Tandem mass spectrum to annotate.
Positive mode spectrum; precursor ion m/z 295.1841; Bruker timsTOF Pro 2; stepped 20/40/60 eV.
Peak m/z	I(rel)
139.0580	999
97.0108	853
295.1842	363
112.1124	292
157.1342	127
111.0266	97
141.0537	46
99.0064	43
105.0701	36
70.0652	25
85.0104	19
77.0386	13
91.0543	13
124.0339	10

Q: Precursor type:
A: [M+H]+
Q: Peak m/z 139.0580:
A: C8H11S+
Q: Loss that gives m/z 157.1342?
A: C8H10S
Q: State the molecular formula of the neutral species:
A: C16H26N2OS
Q: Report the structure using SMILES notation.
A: CC1CCN(CC(=O)NC(c2cccs2)C(C)C)CC1
